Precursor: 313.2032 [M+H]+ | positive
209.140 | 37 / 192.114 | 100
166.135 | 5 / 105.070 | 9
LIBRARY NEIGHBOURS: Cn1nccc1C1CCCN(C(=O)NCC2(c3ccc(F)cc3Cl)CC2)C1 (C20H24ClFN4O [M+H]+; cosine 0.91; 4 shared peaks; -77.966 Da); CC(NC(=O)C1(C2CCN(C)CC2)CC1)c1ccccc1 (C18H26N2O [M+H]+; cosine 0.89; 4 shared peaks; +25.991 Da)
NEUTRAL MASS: 312.1950
CANDIDATE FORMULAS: C10H26ClFN8 (+2.0 ppm), C18H24N4O (+2.9 ppm), C14H29FO6 (+3.5 ppm), C13H30FN2O3P (-6.0 ppm); 19 CHNOPSFCl formulas within 10 ppm
FORMULA: C18H24N4O
PRECURSOR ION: C18H25N4O+
SMILES: CC(NC(=O)N1CCC(Cc2cnn(C)c2)C1)c1ccccc1
INSTRUMENT: Bruker timsTOF Pro 2
COLLISION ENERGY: 20 eV
CCS: 169.7
